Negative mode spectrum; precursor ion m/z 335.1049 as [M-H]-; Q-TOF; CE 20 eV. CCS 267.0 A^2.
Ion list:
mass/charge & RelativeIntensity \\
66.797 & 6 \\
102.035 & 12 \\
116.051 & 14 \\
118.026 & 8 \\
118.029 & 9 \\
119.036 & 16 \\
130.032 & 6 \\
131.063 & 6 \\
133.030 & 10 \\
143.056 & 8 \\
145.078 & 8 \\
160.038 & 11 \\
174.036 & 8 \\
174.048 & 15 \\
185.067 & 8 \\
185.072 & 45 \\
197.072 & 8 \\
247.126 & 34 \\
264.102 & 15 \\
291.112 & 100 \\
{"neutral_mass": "336.1110", "fragments": "264.102 C17H14NO2-, 247.126 C17H15N2-, 185.072 C11H9N2O-, 145.078 C9H9N2-, 133.030 C8H5O2-, 118.029 C7H4NO-, 116.051 C8H6N-, 102.035 C7H4N-", "formula": "C19H16N2O4", "rdbe": "13", "smiles": "C1(C(=O)O)c2ccccc2CCN1C(=O)Cc1noc2ccccc12"}
